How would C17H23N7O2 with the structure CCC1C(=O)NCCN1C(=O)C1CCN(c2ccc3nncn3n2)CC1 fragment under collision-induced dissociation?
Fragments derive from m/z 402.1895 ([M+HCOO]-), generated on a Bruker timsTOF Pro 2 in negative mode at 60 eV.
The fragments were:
- Tall (30-100%): 134.047
- Medium (5-30%): 120.036, 127.088, 183.080
- Short (0-5%): 108.011, 119.034, 158.049
